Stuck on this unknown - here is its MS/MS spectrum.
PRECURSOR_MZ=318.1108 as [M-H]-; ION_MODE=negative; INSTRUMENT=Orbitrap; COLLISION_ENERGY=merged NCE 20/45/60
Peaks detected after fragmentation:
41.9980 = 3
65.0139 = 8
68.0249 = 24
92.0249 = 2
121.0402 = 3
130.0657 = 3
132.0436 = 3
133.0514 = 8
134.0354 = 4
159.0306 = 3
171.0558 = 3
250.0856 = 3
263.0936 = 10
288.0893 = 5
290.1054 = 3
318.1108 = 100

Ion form [M-H]-; neutral M computed as 318.1108 + 1.0073 = 319.1181.
Q: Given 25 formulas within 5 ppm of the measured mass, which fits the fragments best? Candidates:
C16H13N7O -0.3 ppm, 100%
C12H18FN3O6 +0.4 ppm, 85%
C13H14FN7O2 -3.8 ppm, 100%
Rather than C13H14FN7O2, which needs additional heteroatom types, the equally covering C16H13N7O is selected (-0.3 ppm, RDBE 14).
Observed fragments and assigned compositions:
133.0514 C6H5N4-, loss of C10H7N3O
68.0249 C2H2N3-, loss of C14H10N4O
65.0139 C3HN2-, loss of C13H11N5O
Observed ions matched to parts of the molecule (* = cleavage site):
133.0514 *Nc1ccnc2ccnn12
68.0249 *n1cncn1
Hence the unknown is O=C(Nc1ccnc2ccnn12)c1ccc(Cn2cncn2)cc1, corresponding to C16H13N7O.
